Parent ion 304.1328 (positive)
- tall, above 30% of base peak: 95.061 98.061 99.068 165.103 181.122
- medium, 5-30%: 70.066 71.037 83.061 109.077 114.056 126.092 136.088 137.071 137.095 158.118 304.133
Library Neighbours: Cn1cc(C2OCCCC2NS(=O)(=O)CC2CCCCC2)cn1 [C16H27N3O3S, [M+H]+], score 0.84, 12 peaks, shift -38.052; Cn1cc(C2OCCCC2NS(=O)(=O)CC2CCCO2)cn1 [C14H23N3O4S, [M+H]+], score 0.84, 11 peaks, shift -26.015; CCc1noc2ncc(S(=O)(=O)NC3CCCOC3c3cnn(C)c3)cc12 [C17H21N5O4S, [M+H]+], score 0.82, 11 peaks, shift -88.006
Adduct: [M+H]+
Formula: C12H21N3O4S
Smiles: COCCS(=O)(=O)NC1CCCOC1c1cnn(C)c1
Instrument: Bruker timsTOF Pro 2
Collision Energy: 20/40/60 eV combined
Ccs: 164.9
